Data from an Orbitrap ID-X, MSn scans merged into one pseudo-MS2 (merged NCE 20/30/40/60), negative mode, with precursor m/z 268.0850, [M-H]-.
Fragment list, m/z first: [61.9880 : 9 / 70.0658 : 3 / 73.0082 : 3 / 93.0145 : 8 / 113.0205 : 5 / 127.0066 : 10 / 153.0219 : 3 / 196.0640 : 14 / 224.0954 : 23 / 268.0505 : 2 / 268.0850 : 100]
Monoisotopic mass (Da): 269.0931. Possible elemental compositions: C8H14F3N5S (+0.3 ppm), C12H16ClN3O2 (-3.1 ppm), C13H11N5O2 (+3.7 ppm), C9H16FNO7 (+4.4 ppm), C7H13F2N5O4 (-4.8 ppm); 10 CHNOPSFCl formulas within 5 ppm. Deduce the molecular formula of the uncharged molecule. C12H16ClN3O2. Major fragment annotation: 224.0954 C11H15ClN3-; 196.0640 C9H11ClN3-; 127.0066 C5H4ClN2-. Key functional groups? carboxylic acid; tertiary amine; pyridine; piperazine; aryl chloride. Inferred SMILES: CC(C(=O)O)N1CCN(c2ccc(Cl)cn2)CC1.
